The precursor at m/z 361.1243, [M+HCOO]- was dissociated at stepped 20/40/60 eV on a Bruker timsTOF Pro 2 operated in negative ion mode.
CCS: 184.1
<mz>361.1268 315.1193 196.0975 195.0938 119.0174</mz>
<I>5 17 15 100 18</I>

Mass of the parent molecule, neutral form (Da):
316.1257
Formula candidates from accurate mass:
C14H21FN2O3S (+1.3 ppm), C17H17F5 (+3.3 ppm), C11H20ClF3N4O (-5.3 ppm), C11H25O8P (-8.2 ppm); 52 CHNOPSFCl formulas within 10 ppm
Molecular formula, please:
C14H21FN2O3S
Any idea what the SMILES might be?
Cc1cc(F)ccc1CCNC(=O)NC(C)CS(C)(=O)=O
Any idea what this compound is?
1-[2-(4-fluoro-2-methylphenyl)ethyl]-3-(1-methanesulfonylpropan-2-yl)urea
